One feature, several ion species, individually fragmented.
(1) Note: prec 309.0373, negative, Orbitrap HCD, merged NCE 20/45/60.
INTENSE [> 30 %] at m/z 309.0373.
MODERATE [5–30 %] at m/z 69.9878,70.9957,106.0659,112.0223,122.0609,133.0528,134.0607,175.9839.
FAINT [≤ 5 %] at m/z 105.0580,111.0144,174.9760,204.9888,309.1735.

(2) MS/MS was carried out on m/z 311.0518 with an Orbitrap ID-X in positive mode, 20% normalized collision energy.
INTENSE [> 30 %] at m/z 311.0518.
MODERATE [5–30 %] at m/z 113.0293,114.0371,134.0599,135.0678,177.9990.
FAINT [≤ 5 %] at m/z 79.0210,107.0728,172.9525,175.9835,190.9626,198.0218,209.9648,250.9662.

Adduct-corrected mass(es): 310.0446 from 309.0373 as [M-H]-; 310.0445 from 311.0518 as [M+H]+.
Question: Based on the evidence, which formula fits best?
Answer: C13H14N2O3S2
Question: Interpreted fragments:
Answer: from the [M+H]+ precursor, 177.9990 C5H8NO2S2+, 135.0678 C8H9NO+, 134.0599 C8H8NO+, 114.0371 C5H8NS+, 113.0293 C5H7NS+
Question: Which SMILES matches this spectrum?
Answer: Cc1nc(C)c(S(=O)(=O)Nc2ccc3c(c2)COC3)s1
